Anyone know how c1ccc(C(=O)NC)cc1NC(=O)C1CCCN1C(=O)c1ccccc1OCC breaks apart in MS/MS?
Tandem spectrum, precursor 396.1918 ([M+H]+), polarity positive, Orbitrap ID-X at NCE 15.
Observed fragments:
149.059	486
218.117	591
246.112	999
